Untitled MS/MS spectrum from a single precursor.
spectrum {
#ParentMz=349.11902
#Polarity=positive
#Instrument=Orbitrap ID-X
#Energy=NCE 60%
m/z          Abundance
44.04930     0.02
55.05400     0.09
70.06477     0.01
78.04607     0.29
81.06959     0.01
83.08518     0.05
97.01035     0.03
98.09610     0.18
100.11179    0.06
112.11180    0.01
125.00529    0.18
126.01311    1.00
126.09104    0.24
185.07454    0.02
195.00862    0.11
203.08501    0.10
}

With [M+H]+ as the ion type, we get M = 349.11902 - 1.0073 = 348.1117.
Elemental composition C15H19F3N2O2S (-0.5 ppm, RDBE 6), picked from 45 formulas within 5 ppm.
Fragment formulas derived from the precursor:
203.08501 C8H15N2O2S+, loss of C7H5F3
126.09104 C7H12NO+, loss of C8H8F3NOS
125.00529 C6H5OS+, loss of C9H15F3N2O
100.11179 C6H14N+, loss of C9H6F3NO2S
98.09610 C6H12N+, loss of C9H8F3NO2S
78.04607 C6H6+, loss of C9H14F3N2O2S
55.05400 C4H7+, loss of C11H13F3N2O2S
Portions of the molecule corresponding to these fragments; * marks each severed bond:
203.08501 *S(*)(=O)=NCC(=O)N1CCCCCC1
126.09104 *C(=O)N1CCCCCC1
100.11179 *N1CCCCCC1
98.09610 *N1CCCCCC1
This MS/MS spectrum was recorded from O=C(CN=S(=O)(c1ccccc1)C(F)(F)F)N1CCCCCC1, which has the formula C15H19F3N2O2S.
